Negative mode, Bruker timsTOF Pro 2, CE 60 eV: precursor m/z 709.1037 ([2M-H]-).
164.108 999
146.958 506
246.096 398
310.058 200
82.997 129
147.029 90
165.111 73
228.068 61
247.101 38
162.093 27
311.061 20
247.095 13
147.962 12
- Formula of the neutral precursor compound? C15H17NO5S2
- What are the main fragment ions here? 310.058 C14H16NO3S2-; 164.108 C10H14NO-; 146.958 C4H3O2S2-; 82.997 C4H3S-
- Structure, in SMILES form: CC(C)CN(c1cccc(O)c1)S(=O)(=O)c1cc(C(=O)O)cs1
